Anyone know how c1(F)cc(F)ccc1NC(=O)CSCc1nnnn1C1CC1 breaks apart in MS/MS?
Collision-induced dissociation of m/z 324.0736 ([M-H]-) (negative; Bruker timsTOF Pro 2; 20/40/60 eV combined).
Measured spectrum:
#1 mz:88.0183 ab:17
#2 mz:108.0231 ab:5
#3 mz:108.0460 ab:5
#4 mz:116.0149 ab:5
#5 mz:128.0314 ab:100
#6 mz:136.0168 ab:4
#7 mz:136.0205 ab:8
#8 mz:167.9905 ab:6
#9 mz:194.0093 ab:5
#10 mz:261.0448 ab:3
#11 mz:261.0499 ab:10
#12 mz:270.0794 ab:4
#13 mz:270.0846 ab:4
#14 mz:290.0846 ab:4
#15 mz:304.0706 ab:7
#16 mz:324.0717 ab:11
Ion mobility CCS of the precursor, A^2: 165.5
